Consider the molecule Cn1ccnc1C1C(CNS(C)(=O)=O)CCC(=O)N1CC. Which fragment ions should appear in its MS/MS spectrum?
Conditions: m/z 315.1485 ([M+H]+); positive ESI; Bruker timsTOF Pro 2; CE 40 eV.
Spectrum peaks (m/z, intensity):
  m=138.0922 i=999 C8H12NO+
  m=133.0768 i=663 C8H9N2+
  m=163.0901 i=621 C6H15N2OS+
  m=175.0872 i=335 C10H11N2O+
  m=83.0612 i=302 C4H7N2+
  m=147.0925 i=277 C9H11N2+
  m=270.0916 i=275 C11H16N3O3S+
  m=126.0920 i=248 C7H12NO+
  m=121.0770 i=239 C7H9N2+
  m=135.0923 i=230 C8H11N2+
  m=162.1036 i=146 C9H12N3+
  m=193.0982 i=116
  m=192.1133 i=115 C10H14N3O+
  m=110.0973 i=104 C7H12N+
  m=220.1453 i=98 C12H18N3O+
  m=242.0962 i=87 C10H16N3O2S+
Ion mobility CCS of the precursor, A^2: 165.3
